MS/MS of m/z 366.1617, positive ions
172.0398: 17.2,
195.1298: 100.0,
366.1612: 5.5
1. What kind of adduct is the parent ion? [M+H]+
2. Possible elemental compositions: C21H20FN3O2 (+1.3 ppm), C11H26F3N5OS2 (+3.7 ppm), C15H22F3N3O4 (-5.0 ppm), C10H22F3N5O6 (+6.0 ppm); 75 CHNOPSFCl formulas within 10 ppm
3. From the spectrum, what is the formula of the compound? C21H20FN3O2
4. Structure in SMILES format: O=C(c1c[nH]c(=O)c2ccccc12)N1CCNC(Cc2ccc(F)cc2)C1
5. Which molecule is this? 4-{3-[(4-fluorophenyl)methyl]piperazine-1-carbonyl}-1,2-dihydroisoquinolin-1-one
6. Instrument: Bruker timsTOF Pro 2
7. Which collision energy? 20 eV
8. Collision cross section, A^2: 193.2
